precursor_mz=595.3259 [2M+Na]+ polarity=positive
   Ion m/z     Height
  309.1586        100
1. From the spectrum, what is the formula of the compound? C17H22N2O2
2. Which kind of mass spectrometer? Bruker timsTOF Pro 2
3. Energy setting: 20 eV
4. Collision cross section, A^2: 289.2
